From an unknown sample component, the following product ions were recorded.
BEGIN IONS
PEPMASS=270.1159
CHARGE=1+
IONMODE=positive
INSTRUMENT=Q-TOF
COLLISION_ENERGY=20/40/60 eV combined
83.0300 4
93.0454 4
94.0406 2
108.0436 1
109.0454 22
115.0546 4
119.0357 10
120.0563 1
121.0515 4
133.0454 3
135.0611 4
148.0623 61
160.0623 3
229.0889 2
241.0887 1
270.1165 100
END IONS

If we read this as [M+H]+, the neutral should be 270.1159 - 1.0073 = 269.1086 Da.
The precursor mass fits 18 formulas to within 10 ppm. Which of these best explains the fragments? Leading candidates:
C11H13F2N5O -0.7 ppm, 97%
C13H17ClFN3 -3.3 ppm, 35%
C14H12FN5 +3.5 ppm, 100%
C13H16FNO4 +8.5 ppm, 32%
C11H16FN5S -9.0 ppm, 97%
Tied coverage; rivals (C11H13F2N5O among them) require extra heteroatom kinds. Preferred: C14H12FN5, +3.5 ppm, RDBE 11.
Breaking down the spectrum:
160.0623 C7H6N5+, loss of C7H7F
148.0623 C6H6N5+, loss of C8H7F
135.0611 C9H8F+, loss of C5H5N5
133.0454 C9H6F+, loss of C5H7N5
121.0515 C5H5N4+, loss of C9H8FN
119.0357 C5H3N4+, loss of C9H10FN
115.0546 C9H7+, loss of C5H6FN5
109.0454 C7H6F+, loss of C7H7N5; fluorobenzyl
Verdict: 3-(2-fluorophenyl)-1-{1H-pyrazolo[3,4-d]pyrimidin-4-yl}azetidine, formula C14H12FN5, SMILES Fc1ccccc1C1CN(c2ncnc3[nH]ncc23)C1.
